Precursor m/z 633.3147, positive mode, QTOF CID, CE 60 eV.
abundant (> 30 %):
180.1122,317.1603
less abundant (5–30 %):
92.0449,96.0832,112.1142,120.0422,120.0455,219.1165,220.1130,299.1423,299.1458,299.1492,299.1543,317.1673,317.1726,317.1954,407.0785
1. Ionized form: [2M+H]+
2. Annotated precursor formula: C32H41N8O6+
3. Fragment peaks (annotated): 317.1603 C16H21N4O3+; 180.1122 C9H14N3O+; 120.0455 C7H6NO+
4. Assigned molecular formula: C16H20N4O3
5. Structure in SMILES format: Cc1noc(CC2(O)CCCN(C(=O)Cc3cccnc3)C2)n1
